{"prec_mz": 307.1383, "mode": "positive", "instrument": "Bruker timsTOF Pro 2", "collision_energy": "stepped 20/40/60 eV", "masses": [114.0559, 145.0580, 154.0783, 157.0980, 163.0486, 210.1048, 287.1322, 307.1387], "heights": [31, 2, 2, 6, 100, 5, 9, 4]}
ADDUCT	[M+H]+
FORMULA	C12H17F3N4O2
RDBE	5
SMILES	CN(Cc1cn(C)nc1C(F)(F)F)C(=O)N1CCOCC1
